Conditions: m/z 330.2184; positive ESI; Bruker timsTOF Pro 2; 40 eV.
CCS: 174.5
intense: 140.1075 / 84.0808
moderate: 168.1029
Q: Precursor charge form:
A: [M+H]+
Q: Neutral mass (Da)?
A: 329.2103
Q: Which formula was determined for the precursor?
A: C19H28N3O2+
Q: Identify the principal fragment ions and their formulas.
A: 168.1029 C9H14NO2+, 140.1075 C8H14NO+, 84.0808 C5H10N+
Q: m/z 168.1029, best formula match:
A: C9H14NO2+
Q: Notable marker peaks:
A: 84.0808 = tetrahydropyridinium (piperidine type)
Q: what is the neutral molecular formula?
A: C19H27N3O2
Q: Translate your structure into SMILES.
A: CCC(=O)N1CCCCC1C(=O)N1CCN(C)c2ccccc2C1
